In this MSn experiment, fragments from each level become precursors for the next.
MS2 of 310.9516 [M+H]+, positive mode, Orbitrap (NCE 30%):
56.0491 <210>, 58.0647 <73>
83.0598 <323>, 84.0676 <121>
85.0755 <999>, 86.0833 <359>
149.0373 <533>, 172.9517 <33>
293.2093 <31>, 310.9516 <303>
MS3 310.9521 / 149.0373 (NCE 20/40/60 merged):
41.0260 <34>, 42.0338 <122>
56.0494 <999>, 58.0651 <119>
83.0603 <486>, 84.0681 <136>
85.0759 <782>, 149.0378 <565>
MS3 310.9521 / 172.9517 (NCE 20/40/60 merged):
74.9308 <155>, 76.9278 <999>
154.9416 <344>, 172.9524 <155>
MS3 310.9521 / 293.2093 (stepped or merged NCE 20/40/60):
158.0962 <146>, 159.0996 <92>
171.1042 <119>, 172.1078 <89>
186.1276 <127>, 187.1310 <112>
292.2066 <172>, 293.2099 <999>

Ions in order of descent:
C8H12BrN2O2S2+, minus C4H3BrS gives C4H9N2O2S+
FORMULA	C8H11BrN2O2S2
SMILES	O=S(=O)(c1ccc(Br)s1)N1CCNCC1
